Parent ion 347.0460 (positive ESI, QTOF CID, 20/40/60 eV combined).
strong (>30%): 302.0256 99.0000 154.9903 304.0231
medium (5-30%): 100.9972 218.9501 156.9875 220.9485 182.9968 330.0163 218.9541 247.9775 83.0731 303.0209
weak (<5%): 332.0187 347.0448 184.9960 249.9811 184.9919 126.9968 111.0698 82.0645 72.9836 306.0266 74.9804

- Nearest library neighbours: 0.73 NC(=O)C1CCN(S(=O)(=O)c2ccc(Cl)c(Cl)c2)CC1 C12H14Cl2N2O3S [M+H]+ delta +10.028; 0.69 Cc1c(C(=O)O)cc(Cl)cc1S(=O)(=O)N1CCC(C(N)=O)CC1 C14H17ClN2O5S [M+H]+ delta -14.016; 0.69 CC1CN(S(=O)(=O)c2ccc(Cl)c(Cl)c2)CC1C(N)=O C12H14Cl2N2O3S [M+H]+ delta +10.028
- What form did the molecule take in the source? [M+H]+
- Which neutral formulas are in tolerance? C13H15ClN2O5S (-0.9 ppm), C10H10N4O10 (-2.8 ppm), C14H16ClO6P (+4.1 ppm), C16H7N6O2P (+5.5 ppm); 134 CHNOPSFCl formulas within 10 ppm
- Molecular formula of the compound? C13H15ClN2O5S
- Number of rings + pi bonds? 7
- Functional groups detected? carboxylic acid; amide; sulfonamide; benzene ring; piperidine; aryl chloride
- What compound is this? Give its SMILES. NC(=O)C1CCCN(S(=O)(=O)c2ccc(C(=O)O)cc2Cl)C1
- What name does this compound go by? 4-[(3-carbamoylpiperidin-1-yl)sulfonyl]-3-chlorobenzoic acid
